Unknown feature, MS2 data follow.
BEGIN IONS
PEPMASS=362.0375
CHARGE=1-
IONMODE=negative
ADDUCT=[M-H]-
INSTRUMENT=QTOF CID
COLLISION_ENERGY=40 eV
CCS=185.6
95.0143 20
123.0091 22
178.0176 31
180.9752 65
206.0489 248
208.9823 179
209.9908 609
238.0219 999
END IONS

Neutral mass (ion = [M-H]-): 362.0375 + 1.0073 = 363.0448 Da.
There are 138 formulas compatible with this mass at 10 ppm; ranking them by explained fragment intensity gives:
C14H8ClF2N7O +0.2 ppm, 100%
C11H11F2N5O5S -0.3 ppm, 100%
C13H9N5O8 -0.9 ppm, 100%
C16H14ClN3O3S +0.9 ppm, 100%
Fragments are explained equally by C16H14ClN3O3S and C13H9N5O8; identified formula C16H14ClN3O3S (+0.9 ppm, RDBE 11).
Explaining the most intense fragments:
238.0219 C10H9ClN3S-, loss of C6H4O3
209.9908 C8H5ClN3S-, loss of C8H8O3
206.0489 C10H9ClN3-, loss of C6H4O3S
178.0176 C8H5ClN3-, loss of C8H8O3S
It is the C16H14ClN3O3S compound drawn as CCn1c(SCc2cc(=O)c(O)co2)nnc1-c1ccc(Cl)cc1.
